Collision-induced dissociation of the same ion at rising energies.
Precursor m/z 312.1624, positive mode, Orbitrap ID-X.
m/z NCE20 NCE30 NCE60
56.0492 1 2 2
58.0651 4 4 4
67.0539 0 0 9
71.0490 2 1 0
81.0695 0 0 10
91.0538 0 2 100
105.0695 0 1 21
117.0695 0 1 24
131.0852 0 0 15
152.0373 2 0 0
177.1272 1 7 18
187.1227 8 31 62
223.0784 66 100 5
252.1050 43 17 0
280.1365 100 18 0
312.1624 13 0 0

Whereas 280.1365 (C15H22NO2S+) is the most intense fragment under gentle conditions, 91.0538 (C7H7+) prevails under harsh ones.
Ion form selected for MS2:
[M+H]+
From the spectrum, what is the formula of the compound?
C16H25NO3S
Any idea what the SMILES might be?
COCCCNS(=O)(=O)c1ccc(C2CCCCC2)cc1
